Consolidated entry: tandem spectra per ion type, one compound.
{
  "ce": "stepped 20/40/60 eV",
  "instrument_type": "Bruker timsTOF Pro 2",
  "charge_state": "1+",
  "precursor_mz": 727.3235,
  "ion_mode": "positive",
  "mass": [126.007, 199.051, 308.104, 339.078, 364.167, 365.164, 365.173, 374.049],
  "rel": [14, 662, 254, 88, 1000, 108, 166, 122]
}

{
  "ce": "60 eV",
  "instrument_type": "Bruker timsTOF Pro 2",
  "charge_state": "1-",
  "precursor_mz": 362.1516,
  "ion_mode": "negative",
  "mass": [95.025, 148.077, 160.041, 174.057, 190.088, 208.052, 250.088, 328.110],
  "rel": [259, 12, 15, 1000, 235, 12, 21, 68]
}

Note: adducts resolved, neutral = 363.1581 from 727.3235 as [2M+H]+, 363.1589 from 362.1516 as [M-H]-.
Formula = C21H21N3O3
Fragments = from the [M-H]- precursor, 328.110 C20H14N3O2-; 190.088 C11H12NO2-; 174.057 C10H8NO2-; 95.025 C4H3N2O-
Smiles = CC(C)(C)c1ccc(O)c(NC(=O)c2cccc(Oc3cnccn3)c2)c1
